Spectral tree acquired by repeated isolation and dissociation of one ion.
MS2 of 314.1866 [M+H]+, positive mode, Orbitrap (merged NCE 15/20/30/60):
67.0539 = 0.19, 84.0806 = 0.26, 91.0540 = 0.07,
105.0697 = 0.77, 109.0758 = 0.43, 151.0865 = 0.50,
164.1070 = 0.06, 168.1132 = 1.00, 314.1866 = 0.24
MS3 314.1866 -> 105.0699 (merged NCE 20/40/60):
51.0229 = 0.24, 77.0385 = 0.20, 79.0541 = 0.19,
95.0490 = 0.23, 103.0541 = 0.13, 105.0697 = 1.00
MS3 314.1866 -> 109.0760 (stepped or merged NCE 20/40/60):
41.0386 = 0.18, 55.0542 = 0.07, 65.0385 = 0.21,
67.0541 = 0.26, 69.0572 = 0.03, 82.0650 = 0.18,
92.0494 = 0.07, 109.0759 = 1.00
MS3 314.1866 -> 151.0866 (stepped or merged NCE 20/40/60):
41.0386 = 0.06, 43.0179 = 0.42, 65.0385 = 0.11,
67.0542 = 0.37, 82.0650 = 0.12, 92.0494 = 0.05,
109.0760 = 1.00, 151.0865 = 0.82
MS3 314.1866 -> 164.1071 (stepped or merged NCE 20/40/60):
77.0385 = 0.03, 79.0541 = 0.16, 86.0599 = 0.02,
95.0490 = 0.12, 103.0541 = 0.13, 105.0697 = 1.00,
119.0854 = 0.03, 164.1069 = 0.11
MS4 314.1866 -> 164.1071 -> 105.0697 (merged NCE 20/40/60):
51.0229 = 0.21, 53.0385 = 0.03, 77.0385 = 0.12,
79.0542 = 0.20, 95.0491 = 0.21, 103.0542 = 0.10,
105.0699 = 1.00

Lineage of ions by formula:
C18H24N3O2+ -(C10H15N3O2)-> C8H9+
C18H24N3O2+ -(C12H15NO2)-> C6H9N2+
C18H24N3O2+ -(C10H13NO)-> C8H11N2O+
C18H24N3O2+ -(C8H10N2O)-> C10H14NO+ -(C2H5NO)-> C8H9+
1. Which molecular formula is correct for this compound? C18H23N3O2
2. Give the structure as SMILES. Cc1nc(C2(NC(=O)CC(C)c3ccccc3)CCCC2)no1
